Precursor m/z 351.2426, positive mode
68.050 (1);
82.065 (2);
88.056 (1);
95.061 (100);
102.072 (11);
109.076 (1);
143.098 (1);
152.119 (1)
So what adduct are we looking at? [M+H]+
Formula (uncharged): C16H27FN8
Looking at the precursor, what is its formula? C16H28FN8+
Product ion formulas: 102.072 C5H9FN+, 95.061 C5H7N2+
Structural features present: tertiary amine, pyrrolidine, pyrazole
What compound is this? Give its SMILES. C1(F)CC(CN(C)Cc2nnnn2CCC)N(Cc2ccnn2C)C1
Which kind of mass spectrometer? Bruker timsTOF Pro 2
Energy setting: 60 eV
CCS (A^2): 179.7
